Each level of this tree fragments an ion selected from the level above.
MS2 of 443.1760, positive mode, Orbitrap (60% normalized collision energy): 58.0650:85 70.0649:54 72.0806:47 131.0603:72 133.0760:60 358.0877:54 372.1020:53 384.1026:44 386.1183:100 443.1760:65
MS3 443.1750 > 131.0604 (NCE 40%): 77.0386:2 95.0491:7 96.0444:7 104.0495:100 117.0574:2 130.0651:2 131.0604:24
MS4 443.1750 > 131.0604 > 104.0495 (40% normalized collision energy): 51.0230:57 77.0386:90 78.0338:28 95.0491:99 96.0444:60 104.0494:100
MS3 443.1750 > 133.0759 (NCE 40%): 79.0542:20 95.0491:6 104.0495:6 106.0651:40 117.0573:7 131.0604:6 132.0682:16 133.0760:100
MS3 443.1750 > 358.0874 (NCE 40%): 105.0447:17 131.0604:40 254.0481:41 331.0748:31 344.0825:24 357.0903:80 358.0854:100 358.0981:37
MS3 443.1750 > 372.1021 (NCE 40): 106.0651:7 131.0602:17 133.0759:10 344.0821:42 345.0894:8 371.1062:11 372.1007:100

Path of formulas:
C25H24ClN6+ -(C5H11N)-> C20H13ClN5+
C25H24ClN6+ -(C4H9N)-> C21H15ClN5+
Question: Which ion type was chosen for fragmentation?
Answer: [M+H]+
Question: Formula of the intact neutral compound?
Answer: C25H23ClN6
Question: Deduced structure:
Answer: c12cc(-c3nc4ccc(N5CCN(C)CC5)cc4[nH]3)ccc1nc(-c1ccc(Cl)cc1)[nH]2
Question: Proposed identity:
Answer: 2'-(4-Chlorophenyl)-6-(4-methylpiperazin-1-yl)-1H,3'H-2,5'-bibenzimidazole
